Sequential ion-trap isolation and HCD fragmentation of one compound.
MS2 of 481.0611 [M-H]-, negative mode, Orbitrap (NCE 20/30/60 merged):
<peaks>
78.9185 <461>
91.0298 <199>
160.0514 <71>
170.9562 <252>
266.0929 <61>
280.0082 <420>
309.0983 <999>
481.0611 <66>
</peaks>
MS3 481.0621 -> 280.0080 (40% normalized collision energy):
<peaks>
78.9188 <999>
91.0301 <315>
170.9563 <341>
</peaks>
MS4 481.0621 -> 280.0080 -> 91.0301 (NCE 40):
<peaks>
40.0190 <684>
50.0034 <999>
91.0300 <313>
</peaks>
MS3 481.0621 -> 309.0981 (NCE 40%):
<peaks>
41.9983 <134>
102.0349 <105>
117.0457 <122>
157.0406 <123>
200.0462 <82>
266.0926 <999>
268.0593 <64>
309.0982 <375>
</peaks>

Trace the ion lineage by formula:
C21H18BrN6O3- -(C10H7N3O2)-> C11H11BrN3O- -(C6H8BrNO)-> C5H3N2-
C21H18BrN6O3- -(C5H5BrN2)-> C16H13N4O3-
Q: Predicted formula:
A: C21H19BrN6O3
Q: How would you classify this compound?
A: Carboxylic acids and derivatives / Amino acids, peptides, and analogues
Q: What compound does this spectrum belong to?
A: Complement factor D-IN-1
Q: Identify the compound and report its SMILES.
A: c1(NC(=O)C2CC3CC3N2C(=O)Cn2nc(C(N)=O)c3ccccc32)cccc(Br)n1
